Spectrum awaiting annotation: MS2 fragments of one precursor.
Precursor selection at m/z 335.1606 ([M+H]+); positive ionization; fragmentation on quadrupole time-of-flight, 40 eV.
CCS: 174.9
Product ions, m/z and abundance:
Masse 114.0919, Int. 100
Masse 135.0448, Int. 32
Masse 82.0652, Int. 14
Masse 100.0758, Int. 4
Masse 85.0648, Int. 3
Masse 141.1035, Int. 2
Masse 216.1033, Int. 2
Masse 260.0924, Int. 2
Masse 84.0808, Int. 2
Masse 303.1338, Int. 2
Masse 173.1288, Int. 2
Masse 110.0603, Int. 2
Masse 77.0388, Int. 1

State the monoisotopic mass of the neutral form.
334.1529
The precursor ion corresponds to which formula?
C17H23N2O5+
Exercise: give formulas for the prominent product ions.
135.0448 C8H7O2+; 114.0919 C6H12NO+; 100.0758 C5H10NO+; 82.0652 C5H8N+
Fragment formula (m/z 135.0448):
C8H7O2+
What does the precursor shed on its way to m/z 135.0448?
C9H16N2O3
List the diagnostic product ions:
135.0448 = methylenedioxybenzyl or methoxybenzoyl
What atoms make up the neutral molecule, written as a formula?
C17H22N2O5
Calculate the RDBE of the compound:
8
Predicted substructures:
amide, methoxy, benzene ring, pyrrolidine
Candidate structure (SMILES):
CNC(=O)C1(COC)CCCN1C(=O)Cc1ccc2c(c1)OCO2
